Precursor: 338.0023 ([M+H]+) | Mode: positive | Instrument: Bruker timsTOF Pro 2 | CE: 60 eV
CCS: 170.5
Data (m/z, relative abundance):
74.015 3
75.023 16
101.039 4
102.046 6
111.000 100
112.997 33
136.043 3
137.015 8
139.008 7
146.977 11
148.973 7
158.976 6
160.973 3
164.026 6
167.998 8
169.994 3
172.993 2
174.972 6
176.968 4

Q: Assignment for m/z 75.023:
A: C6H3+
Q: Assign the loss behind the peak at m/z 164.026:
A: C3H7ClO4S
Q: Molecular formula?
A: C12H13Cl2NO4S
Q: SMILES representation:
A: O=C(O)C(c1cccc(Cl)c1Cl)N1CCS(=O)(=O)CC1
